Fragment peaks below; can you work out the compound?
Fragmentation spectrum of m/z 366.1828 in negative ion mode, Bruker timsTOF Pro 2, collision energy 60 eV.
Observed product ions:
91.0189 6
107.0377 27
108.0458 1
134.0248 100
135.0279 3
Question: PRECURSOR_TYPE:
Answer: [M-H]-
Question: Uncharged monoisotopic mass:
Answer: 367.1896
Question: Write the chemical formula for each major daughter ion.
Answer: 134.0248 C7H4NO2-; 107.0377 C6H5NO-; 91.0189 C6H3O-
Question: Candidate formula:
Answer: C21H25N3O3
Question: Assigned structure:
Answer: CC(NC(=O)C1CCCC1)C(=O)Nc1cccc(OCc2ccccn2)c1
